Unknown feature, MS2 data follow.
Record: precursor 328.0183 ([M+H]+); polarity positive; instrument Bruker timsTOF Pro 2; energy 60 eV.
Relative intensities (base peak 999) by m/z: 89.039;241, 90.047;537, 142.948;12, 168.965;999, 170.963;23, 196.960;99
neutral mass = 327.0106
precursor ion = C13H15BrNO4+
formula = C13H14BrNO4
groups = carboxylic acid, amide, benzene ring, morpholine, aryl bromide
smiles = C1C(C(=O)O)OCCN1C(=O)c1cc(Br)ccc1C
